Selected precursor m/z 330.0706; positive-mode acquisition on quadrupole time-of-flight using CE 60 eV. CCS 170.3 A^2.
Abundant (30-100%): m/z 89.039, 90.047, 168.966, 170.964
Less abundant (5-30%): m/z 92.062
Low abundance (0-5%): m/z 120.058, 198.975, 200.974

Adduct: [M+H]+
Neutral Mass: 329.0627
Formula: C14H20BrNO3
Fragments: 168.966 C7H6Br+, 90.047 C7H6+, 89.039 C7H5+
Groups: alcohol; methoxy; secondary amine; benzene ring; aryl bromide
Smiles: COc1ccc(Br)cc1CNCC1(O)CCOCC1
